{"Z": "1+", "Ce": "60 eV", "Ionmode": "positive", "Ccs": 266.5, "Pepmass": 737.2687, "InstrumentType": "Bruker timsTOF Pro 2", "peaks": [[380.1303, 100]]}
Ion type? [2M+Na]+
Chemical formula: C18H17F2N5O
